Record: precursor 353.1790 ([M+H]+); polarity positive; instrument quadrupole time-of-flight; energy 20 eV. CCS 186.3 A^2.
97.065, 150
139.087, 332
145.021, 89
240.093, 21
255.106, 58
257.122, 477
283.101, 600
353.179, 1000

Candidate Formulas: C17H22F2N4O2 (+1.8 ppm), C15H28O9 (-4.6 ppm), C14H29ClN4O2S (+5.0 ppm), C23H20N4 (+8.3 ppm); 52 CHNOPSFCl formulas within 10 ppm
Formula: C17H22F2N4O2
Fragments: 283.101 C12H13F2N4O2+; 257.122 C11H15F2N4O+; 97.065 C6H9O+
Smiles: CC1(CC(=O)N2CC3CCC(C2)N3C(=O)c2cc(C(F)F)[nH]n2)CC1
